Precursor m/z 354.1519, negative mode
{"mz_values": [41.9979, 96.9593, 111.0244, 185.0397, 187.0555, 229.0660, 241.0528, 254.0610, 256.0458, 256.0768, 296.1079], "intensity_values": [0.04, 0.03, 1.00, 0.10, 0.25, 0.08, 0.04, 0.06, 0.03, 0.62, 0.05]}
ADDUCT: [M-H]-
FORMULA: C21H22FNO3
PRECURSOR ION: C21H21FNO3-
DIAGNOSTIC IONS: 41.9979 = cyanate
SMILES: O=C(NC1CCC12CCOCC2)c1cccc(Oc2ccc(F)cc2)c1
INSTRUMENT: Orbitrap ID-X
COLLISION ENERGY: 45% (normalized)
